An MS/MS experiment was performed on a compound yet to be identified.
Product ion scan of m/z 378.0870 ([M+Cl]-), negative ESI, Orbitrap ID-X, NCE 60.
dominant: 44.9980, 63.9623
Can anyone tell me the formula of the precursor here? C12H20ClF3N3O3S-
Major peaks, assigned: 63.9623 O2S-
Which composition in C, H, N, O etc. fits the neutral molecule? C12H20F3N3O3S
functional_groups: sulfone; tertiary amine; urea; pyrrolidine; trifluoromethyl
Propose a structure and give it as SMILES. O=C(NCC1CCN(CC(F)(F)F)C1)N1CCS(=O)(=O)CC1
